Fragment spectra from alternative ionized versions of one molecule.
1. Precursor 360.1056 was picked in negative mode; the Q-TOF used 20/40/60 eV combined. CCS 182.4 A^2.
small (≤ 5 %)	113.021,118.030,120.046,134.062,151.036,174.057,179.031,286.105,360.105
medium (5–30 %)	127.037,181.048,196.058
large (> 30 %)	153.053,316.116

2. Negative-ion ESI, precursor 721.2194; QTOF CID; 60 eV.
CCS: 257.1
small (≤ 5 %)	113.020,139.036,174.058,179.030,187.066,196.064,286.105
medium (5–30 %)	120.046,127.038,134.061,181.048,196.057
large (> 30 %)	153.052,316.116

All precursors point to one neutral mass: 361.1129 from 360.1056 as [M-H]-, 361.1133 from 721.2194 as [2M-H]-.
formula: C19H17F2NO4
fragments: from the [2M-H]- precursor, 316.116 C18H16F2NO2-, 286.105 C17H14F2NO-, 153.052 C9H7F2-, 134.061 C8H8NO-
smiles: COc1ccc(CNC(=O)C2CC2c2ccc(F)c(F)c2)cc1C(=O)O
